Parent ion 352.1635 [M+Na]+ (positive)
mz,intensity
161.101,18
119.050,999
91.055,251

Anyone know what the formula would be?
C18H23N3O3
Report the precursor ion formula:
C18H23N3NaO3+
Assigned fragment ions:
119.050 C8H7O+, 91.055 C7H7+
Assigned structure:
COCc1nc(C2CCCCCN2C(=O)c2cccc(C)c2)no1
Instrument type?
Bruker timsTOF Pro 2
Energy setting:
40 eV
CCS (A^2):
185.9
